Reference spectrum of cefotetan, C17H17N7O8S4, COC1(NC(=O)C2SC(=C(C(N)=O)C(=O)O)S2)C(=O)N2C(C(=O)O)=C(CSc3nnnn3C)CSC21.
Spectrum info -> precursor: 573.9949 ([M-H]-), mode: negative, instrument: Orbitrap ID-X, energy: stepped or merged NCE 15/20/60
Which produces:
65.9981	225
73.9702	314
99.9859	320
130.9501	417
131.9580	505
174.9398	743
175.9477	843
300.9582	661
381.9624	246
385.9930	514
413.9882	999
457.9787	281
